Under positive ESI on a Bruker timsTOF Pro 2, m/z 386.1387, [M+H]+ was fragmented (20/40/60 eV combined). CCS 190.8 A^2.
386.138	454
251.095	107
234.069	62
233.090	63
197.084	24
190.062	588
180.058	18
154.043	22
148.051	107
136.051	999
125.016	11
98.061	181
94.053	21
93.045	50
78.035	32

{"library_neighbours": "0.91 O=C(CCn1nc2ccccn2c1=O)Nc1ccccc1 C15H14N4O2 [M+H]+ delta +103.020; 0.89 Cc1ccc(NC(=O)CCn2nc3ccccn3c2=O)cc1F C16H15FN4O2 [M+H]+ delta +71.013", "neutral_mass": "385.1306", "formula": "C19H20ClN5O2", "groups": "amide, secondary amine, benzene ring, pyridine, piperazine, aryl chloride", "smiles": "O=C(CCn1nc2ccccn2c1=O)N1CCNCC1c1cccc(Cl)c1", "name": "2-{3-[2-(3-chlorophenyl)piperazin-1-yl]-3-oxopropyl}-2H,3H-[1,2,4]triazolo[4,3-a]pyridin-3-one"}
